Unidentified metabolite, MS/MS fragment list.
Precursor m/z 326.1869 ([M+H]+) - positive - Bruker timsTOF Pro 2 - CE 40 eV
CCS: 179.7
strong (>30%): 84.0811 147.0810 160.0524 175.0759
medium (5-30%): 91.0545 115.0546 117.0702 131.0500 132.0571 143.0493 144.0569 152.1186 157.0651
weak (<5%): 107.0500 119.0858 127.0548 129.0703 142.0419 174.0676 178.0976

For [M+H]+ the neutral molecule weighs 326.1869 - 1.0073 = 325.1796.
Formula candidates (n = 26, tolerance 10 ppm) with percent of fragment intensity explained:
C16H24FN3O3 -1.7 ppm, 91%
C19H23N3O2 +1.8 ppm, 95%
C9H21F2N9O2 +3.1 ppm, 86%
C17H28NO3P -3.3 ppm, 88%
C16H27N3O2S -8.5 ppm, 88%
Going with C19H23N3O2 here - most fragments fit it, +1.8 ppm off, RDBE 10.
Key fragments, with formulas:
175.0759 C11H11O2+, loss of C8H13N3
160.0524 C8H6N3O+, loss of C11H18O
147.0810 C10H11O+, loss of C9H13N3O
91.0545 C7H7+, loss of C12H17N3O2; benzyl/tropylium
84.0811 C5H10N+, loss of C14H14N2O2; tetrahydropyridinium (piperidine type)
Structural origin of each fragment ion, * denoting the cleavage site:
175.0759 *C(=O)C1CC1c1ccccc1OC
147.0810 *C1CC1c1ccccc1OC
84.0811 *C1CCCN(*)C1
Compound: 1-[2-(2-methoxyphenyl)cyclopropanecarbonyl]-3-(1H-pyrazol-1-yl)piperidine. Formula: C19H23N3O2. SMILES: COc1ccccc1C1CC1C(=O)N1CCCC(n2cccn2)C1.
